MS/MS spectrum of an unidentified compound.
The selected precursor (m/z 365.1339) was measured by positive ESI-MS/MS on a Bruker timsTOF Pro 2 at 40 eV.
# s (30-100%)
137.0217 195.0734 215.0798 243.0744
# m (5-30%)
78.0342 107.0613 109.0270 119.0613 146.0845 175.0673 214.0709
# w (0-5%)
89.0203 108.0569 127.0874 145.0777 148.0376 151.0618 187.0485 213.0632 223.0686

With [M+H]+ as the ion type, we get M = 365.1339 - 1.0073 = 364.1266.
Candidate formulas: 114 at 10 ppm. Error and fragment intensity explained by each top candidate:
C13H16F4N6O2 -1.3 ppm, 100%
C11H21N6O6P +1.7 ppm, 100%
C16H15F3N6O +1.9 ppm, 100%
C12H17N10O2P -2.0 ppm, 100%
Explained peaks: C16H15F3N6O ties C13H16F4N6O2. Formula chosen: C16H15F3N6O (+1.9 ppm, RDBE 11).
Major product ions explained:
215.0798 C10H10F3N2+, loss of C6H6N4O
214.0709 C10H8N5O+, loss of C6H8F3N
213.0632 C10H8F3N2+, loss of C6H8N4O
187.0485 C8H6F3N2+, loss of C8H10N4O
109.0270 C4H4F3+, loss of C12H12N6O
89.0203 C4H3F2+, loss of C12H13FN6O
78.0342 C5H4N+, loss of C11H12F3N5O
Possible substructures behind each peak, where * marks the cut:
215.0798 *C1(C(F)(F)F)CCN(c2ccccn2)C1
214.0709 *N1CCC(*)(c2nc(-c3cnn(C)c3)no2)C1
213.0632 *C1(C(F)(F)F)CCN(c2ccccn2)C1
78.0342 *c1ccccn1
The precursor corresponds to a C16H15F3N6O species with structure Cn1cc(-c2noc(C3(C(F)(F)F)CCN(c4ccccn4)C3)n2)cn1.
